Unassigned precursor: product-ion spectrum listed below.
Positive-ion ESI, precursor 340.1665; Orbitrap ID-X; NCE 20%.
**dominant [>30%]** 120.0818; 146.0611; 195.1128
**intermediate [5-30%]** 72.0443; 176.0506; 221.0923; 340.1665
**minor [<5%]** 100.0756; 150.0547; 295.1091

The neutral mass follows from [M+H]+ as 340.1665 - 1.0073 = 339.1592 Da.
Searched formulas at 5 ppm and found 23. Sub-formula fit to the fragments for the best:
C16H22FN3O4 -0.6 ppm, 100%
C11H23ClFN7O2 +1.9 ppm, 73%
C10H23FN7O3P +2.4 ppm, 96%
C9H22FN9O2S -2.6 ppm, 96%
C9H19F2N9O3 +3.9 ppm, 97%
C9H19F2N9O3 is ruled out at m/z 295.1091, a fragment that C16H22FN3O4 explains as C14H16FN2O4+.
C16H22FN3O4 is favoured by the fragmentation data (-0.6 ppm; RDBE 7).
Peak-by-peak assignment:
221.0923 C11H13N2O3+, loss of C5H10FNO
195.1128 C10H15N2O2+, loss of C6H8FNO2
146.0611 C6H9FNO2+, loss of C10H14N2O2
120.0818 C5H11FNO+, loss of C11H12N2O3
72.0443 C3H6NO+, loss of C13H17FN2O3
Spectrum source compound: COc1cc(C(=O)N(C)C)ccc1NC(=O)N1CCC(F)(CO)C1, C16H22FN3O4.
